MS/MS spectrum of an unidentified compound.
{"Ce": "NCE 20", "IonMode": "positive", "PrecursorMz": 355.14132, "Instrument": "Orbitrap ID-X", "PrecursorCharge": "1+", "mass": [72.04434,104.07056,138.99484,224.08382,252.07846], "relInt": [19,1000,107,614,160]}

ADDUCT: [M+H]+
FRAGMENTS: 252.07846 C13H15ClNO2+; 224.08382 C12H15ClNO+; 104.07056 C4H10NO2+
FORMULA: C17H23ClN2O4
RDBE: 7
SMILES: C(=O)(CCNC(=O)C(CC(C)C)NC(=O)c1ccc(Cl)cc1)OC
